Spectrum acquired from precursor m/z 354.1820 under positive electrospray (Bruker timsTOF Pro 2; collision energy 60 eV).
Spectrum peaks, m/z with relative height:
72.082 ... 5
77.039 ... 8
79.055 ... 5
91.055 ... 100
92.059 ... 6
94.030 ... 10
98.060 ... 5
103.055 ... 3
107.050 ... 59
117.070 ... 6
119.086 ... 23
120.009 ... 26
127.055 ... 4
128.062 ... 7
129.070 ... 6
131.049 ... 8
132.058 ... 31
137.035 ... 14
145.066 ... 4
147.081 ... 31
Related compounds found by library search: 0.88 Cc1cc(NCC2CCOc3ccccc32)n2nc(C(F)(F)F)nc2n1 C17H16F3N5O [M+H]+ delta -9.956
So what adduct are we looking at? [M+H]+
What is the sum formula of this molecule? C20H23N3O3
Predicted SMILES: C1CCN(C(=O)c2cc(C(=O)NC3CCCOc4ccccc43)c[nH]2)C1
Name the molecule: 5-(pyrrolidine-1-carbonyl)-N-(2,3,4,5-tetrahydro-1-benzoxepin-5-yl)-1H-pyrrole-3-carboxamide
